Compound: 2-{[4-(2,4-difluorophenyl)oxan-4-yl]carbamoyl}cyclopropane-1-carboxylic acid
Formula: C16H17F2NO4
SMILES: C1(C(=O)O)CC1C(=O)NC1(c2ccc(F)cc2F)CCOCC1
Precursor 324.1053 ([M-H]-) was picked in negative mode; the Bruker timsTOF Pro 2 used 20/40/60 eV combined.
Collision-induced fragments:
strong (>30%): 324.106 [C16H16F2NO4-] 163.057 [C10H8FO-] 260.110 110.025
medium (5-30%): 162.072 [C10H9FN-] 193.068 192.083 [C11H11FNO-] 93.015 [C6H2F-] 304.100 [C16H15FNO4-] 148.034 113.022 [C6H3F2-]
weak (<5%): 160.056 [C10H7FN-] 174.072 [C11H9FN-] 240.102 [C15H14NO2-] 109.047
CCS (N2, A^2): 170.1
